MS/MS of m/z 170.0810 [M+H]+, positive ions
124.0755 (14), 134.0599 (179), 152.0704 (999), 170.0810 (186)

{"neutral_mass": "169.0739", "formula": "C8H11NO3", "fragments": "152.0704 C8H10NO2+; 134.0599 C8H8NO+", "np_class": "Alkaloids > Nicotinic acid alkaloids > Pyridine alkaloids", "smiles": "c1(CO)c(CO)cnc(C)c1O", "name": "pyridoxine", "reported_from": "Homo sapiens, Escherichia coli", "instrument": "Orbitrap ID-X", "collision_energy": "20% (normalized)"}
